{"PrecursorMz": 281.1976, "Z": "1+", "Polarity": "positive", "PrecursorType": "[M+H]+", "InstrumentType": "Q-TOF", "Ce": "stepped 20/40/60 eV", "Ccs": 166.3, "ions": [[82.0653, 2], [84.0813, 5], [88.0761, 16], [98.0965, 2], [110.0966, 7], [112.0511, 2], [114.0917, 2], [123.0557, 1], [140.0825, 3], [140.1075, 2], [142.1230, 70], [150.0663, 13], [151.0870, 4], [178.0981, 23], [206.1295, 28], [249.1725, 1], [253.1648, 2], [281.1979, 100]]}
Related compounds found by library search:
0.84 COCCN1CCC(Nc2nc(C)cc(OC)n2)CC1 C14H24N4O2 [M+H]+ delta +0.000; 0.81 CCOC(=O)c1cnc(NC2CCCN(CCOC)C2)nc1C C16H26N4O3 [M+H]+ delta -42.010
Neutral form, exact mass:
280.1899
Which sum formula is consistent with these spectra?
C14H24N4O2
Annotated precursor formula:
C14H25N4O2+
Fragment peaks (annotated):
206.1295 C11H16N3O+, 178.0981 C9H12N3O+, 151.0870 C8H11N2O+, 150.0663 C7H8N3O+, 142.1230 C8H16NO+, 110.0966 C7H12N+, 88.0761 C4H10NO+, 84.0813 C5H10N+
Identify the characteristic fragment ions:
84.0813 = tetrahydropyridinium (piperidine type)
Structure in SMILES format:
CCOc1cc(NC2CCN(CCOC)CC2)ncn1
